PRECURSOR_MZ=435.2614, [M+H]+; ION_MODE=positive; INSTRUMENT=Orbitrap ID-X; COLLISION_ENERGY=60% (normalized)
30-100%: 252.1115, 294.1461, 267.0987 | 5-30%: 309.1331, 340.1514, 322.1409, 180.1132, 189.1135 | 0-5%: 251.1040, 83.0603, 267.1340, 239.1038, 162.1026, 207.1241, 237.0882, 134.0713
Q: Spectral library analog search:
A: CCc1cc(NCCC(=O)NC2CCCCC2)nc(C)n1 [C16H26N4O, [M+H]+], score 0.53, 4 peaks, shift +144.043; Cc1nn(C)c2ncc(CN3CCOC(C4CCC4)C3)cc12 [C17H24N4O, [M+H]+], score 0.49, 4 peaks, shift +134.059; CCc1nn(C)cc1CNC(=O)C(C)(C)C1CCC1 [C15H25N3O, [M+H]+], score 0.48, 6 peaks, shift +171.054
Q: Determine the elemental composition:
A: C23H30N8O
Q: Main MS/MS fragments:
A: 322.1409 C16H16N7O+, 309.1331 C15H15N7O+, 294.1461 C15H16N7+
Q: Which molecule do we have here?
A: Ribociclib
Q: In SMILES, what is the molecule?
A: c1(Nc2ccc(N3CCNCC3)cn2)ncc2cc(C(=O)N(C)C)n(C3CCCC3)c2n1
